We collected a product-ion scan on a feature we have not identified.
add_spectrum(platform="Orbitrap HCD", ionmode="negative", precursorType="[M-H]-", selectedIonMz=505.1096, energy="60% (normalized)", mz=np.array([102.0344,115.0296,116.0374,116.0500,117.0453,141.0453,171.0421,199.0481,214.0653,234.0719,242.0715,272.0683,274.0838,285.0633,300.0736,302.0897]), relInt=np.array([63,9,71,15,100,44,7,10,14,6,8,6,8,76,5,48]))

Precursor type [M-H]-; M(neutral) = 505.1096 + 1.0073 = 506.1169 Da.
269 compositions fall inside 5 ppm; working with C24H16F6N4O2 (-1.7 ppm; RDBE 16).
Top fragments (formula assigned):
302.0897 C16H11F3N3-, loss of C8H4F3NO2
285.0633 C16H8F3N2-, loss of C8H7F3N2O2
117.0453 C7H5N2-, loss of C17H10F6N2O2
116.0374 C7H4N2-, loss of C17H11F6N2O2
102.0344 C7H4N-, loss of C17H11F6N3O2
Result: Metaflumizone | C24H16F6N4O2 | N#Cc1ccc(CC(=NNC(=O)Nc2ccc(OC(F)(F)F)cc2)c2cccc(C(F)(F)F)c2)cc1
